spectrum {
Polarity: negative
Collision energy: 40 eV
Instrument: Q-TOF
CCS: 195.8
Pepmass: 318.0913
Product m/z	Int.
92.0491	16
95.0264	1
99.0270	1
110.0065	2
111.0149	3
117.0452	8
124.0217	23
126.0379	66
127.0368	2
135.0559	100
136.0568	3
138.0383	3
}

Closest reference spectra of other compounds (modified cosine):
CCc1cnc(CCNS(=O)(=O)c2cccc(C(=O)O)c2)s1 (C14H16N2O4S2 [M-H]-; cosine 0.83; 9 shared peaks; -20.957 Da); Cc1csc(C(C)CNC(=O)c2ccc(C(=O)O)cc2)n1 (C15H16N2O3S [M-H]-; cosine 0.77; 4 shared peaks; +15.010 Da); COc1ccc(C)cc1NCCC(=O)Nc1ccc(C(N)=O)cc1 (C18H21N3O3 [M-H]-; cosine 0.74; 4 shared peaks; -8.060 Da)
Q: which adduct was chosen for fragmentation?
[M-H]-
Q: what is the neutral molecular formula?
C15H17N3O3S
Annotation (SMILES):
CCc1cnc(CCNC(=O)c2ccc(C(=O)O)c(C)n2)s1
